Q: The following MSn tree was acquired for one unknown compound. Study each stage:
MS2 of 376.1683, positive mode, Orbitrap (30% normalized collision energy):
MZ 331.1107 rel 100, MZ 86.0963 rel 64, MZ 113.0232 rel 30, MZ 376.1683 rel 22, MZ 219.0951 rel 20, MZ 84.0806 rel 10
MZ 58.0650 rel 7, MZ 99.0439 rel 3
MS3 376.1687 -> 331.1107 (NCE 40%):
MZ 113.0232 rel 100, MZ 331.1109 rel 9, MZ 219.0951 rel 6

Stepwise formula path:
C19H26N3O3S+ -(C2H7N)-> C17H19N2O3S+
Adduct: [M+H]+
Formula: C19H25N3O3S
Smiles: Cc1cc(C)cc2sc(N(CCCN(C)C)C(=O)C3=COCCO3)nc12
